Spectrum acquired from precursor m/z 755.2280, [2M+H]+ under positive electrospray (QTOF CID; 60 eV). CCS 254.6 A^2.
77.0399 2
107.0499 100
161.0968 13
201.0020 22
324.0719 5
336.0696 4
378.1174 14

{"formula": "C19H20FNO4S", "fragments": "378.1174 C19H21FNO4S+; 336.0696 C16H15FNO4S+; 201.0020 C8H6FO3S+", "groups": "amide, sulfone, phenol, benzene ring, aryl fluoride", "smiles": "CS(=O)(=O)c1ccc(F)c(C(=O)N(Cc2cccc(O)c2)CC2CC2)c1", "name": "N-(cyclopropylmethyl)-2-fluoro-N-[(3-hydroxyphenyl)methyl]-5-methanesulfonylbenzamide"}
